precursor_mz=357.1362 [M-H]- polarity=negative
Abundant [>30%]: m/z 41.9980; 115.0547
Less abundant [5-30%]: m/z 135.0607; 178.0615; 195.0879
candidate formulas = C11H27N4O5PS (-1.4 ppm), C18H19FN4O3 (-1.8 ppm), C13H19F5N4O2 (+1.8 ppm); 41 CHNOPSFCl formulas within 5 ppm
formula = C18H19FN4O3
fragments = 195.0879 C8H11N4O2-, 115.0547 C9H7-, 41.9980 CNO-
name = N-[(3S)-1-(2,6-dioxo-1,2,3,6-tetrahydropyrimidin-4-yl)pyrrolidin-3-yl]-4-(2-fluorophenyl)but-3-enamide
smiles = O=C(CC=Cc1ccccc1F)NC1CCN(c2cc(=O)[nH]c(=O)[nH]2)C1
instrument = Orbitrap ID-X
collision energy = NCE 60%
